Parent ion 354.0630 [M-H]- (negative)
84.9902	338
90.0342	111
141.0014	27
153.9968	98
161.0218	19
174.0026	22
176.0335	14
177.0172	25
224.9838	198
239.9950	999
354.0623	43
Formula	C13H16F3NO5S
Precursor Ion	C13H15F3NO5S-
Smiles	CC1OCCC1(O)CNS(=O)(=O)c1cccc(OC(F)(F)F)c1
Instrument	Bruker timsTOF Pro 2
Collision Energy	40 eV
Ccs	173.6
